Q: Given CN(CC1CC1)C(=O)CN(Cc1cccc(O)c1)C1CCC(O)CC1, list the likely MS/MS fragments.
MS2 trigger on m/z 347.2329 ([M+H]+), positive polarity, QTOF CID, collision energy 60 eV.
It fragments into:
Faint (0-5%):
81.070
Moderate (5-30%):
77.039	79.055
Intense (30-100%):
107.049
Collision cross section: 188.7
